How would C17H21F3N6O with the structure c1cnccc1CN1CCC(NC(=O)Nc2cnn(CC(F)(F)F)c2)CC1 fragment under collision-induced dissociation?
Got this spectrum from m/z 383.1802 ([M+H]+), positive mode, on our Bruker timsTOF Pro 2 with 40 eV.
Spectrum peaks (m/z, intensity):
mzs <- c(80.050, 92.050, 121.077, 147.098, 175.124, 192.039, 218.129, 261.096)
intensities <- c(55, 100, 76, 67, 1000, 100, 106, 59)
assignment <- c(NA, "C6H6N+", NA, NA, NA, "C6H5F3N3O+", "C12H16N3O+", "C10H12F3N4O+")
CCS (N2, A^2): 190.7
